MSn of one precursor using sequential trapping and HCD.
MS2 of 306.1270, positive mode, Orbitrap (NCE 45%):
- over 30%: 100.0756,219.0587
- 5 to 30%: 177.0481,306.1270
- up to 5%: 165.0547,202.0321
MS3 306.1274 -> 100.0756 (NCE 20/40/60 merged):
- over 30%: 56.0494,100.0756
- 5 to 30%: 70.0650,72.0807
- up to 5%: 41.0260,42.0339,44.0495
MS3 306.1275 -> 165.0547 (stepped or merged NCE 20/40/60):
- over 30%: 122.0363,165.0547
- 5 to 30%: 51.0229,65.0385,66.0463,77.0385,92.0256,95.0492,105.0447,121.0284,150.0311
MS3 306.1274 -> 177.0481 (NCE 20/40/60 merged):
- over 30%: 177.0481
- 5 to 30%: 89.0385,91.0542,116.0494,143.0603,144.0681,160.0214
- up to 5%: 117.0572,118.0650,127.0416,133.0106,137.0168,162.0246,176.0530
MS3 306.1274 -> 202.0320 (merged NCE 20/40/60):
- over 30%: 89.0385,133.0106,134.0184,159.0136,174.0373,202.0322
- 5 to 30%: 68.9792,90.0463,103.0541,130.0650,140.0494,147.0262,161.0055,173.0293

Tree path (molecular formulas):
C15H20N3O2S+ -(C10H10N2OS)-> C5H10NO+
C15H20N3O2S+ -(C6H11NO2)-> C9H9N2S+
C15H20N3O2S+ -(C4H12N2O)-> C11H8NOS+
{"adduct": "[M+H]+", "formula": "C15H19N3O2S", "smiles": "c12sc3nc(CN4CCOCC4)[nH]c(=O)c3c1CCCC2"}
